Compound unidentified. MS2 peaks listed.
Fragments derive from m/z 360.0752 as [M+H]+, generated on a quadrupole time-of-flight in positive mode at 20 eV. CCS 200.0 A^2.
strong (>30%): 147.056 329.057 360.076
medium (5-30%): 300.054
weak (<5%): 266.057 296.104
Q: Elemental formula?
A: C17H14ClN3O4
Q: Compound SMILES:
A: COc1cc(NC(=O)c2cc(-c3cccnc3)on2)c(OC)cc1Cl
